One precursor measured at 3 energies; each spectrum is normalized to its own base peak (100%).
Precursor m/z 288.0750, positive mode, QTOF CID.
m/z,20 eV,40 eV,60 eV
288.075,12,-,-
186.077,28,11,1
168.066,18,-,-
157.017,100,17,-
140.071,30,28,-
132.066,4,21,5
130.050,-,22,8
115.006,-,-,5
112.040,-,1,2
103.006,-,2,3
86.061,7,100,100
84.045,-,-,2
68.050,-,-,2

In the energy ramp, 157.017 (C6H6ClN2O+) starts as the base peak and 86.061 (C4H8NO+) ends as it.
ADDUCT: [M+H]+
FRAGMENTS: 186.077 C8H12NO4+; 168.066 C8H10NO3+; 157.017 C6H6ClN2O+; 140.071 C7H10NO2+; 132.066 C5H10NO3+; 130.050 C5H8NO3+; 86.061 C4H8NO+
FORMULA: C11H14ClN3O4
SMILES: O=C(O)C1COCCN1C(=O)CCn1cc(Cl)cn1
